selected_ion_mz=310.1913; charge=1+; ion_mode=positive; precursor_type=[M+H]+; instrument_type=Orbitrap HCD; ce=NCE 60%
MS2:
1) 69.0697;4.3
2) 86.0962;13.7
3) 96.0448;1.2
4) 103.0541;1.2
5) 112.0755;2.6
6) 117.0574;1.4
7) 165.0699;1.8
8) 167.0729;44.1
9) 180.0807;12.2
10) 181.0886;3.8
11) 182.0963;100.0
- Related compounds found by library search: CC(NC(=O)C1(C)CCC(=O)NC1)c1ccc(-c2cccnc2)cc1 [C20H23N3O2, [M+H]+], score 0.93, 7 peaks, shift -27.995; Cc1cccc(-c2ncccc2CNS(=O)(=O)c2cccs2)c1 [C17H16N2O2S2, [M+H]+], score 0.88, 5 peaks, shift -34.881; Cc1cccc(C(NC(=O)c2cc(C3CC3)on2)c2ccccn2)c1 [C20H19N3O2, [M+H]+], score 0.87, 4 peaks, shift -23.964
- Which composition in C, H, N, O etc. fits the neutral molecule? C19H23N3O
- Formula, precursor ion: C19H24N3O+
- Assign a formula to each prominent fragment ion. 182.0963 C13H12N+, 181.0886 C13H11N+, 180.0807 C13H10N+, 86.0962 C5H12N+, 69.0697 C5H9+
- What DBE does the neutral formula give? 10
- 2D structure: O=C(NC(Cc1ccccn1)c1ccccc1)N1CCCCC1
